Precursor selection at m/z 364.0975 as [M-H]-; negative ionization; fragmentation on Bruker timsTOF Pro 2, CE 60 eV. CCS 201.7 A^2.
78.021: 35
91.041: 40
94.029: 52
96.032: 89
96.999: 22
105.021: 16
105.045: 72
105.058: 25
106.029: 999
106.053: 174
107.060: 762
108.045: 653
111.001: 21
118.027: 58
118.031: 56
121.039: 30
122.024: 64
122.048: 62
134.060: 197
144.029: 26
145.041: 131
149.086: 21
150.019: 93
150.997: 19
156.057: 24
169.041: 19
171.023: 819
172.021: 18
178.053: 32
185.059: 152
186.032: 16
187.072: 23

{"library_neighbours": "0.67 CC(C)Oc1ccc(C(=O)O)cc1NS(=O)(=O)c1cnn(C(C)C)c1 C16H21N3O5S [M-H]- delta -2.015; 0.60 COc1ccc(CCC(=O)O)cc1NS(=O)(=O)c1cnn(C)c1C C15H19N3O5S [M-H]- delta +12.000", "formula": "C16H19N3O5S", "fragments": "171.023 C6H7N2O2S-; 134.060 C8H8NO-; 108.045 C6H6NO-; 107.060 C6H7N2-; 106.029 C6H4NO-", "rdbe": "9", "smiles": "CC(C)Oc1ccc(C(=O)O)cc1NS(=O)(=O)c1cnc2n1CCC2"}
